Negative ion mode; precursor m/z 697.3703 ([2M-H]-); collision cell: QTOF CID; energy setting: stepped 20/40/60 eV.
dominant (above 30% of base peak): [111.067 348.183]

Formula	C20H23N5O
Fragments	348.183 C20H22N5O-, 111.067 C4H7N4-
Name	1-[bis(2-methylphenyl)methyl]-3-[(3-methyl-1H-1,2,4-triazol-5-yl)methyl]urea
Smiles	Cc1n[nH]c(CNC(=O)NC(c2ccccc2C)c2ccccc2C)n1
